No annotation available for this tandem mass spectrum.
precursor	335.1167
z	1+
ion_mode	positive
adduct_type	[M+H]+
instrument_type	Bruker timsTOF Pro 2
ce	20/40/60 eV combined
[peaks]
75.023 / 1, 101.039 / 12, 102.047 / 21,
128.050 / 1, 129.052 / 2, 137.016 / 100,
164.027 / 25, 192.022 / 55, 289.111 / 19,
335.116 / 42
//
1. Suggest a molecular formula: C17H19ClN2O3
2. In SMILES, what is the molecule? CC1CCCC(C(=O)O)N1Cc1coc(-c2cccc(Cl)c2)n1
3. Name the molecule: rac-(2R,6R)-1-{[2-(3-chlorophenyl)-1,3-oxazol-4-yl]methyl}-6-methylpiperidine-2-carboxylic acid
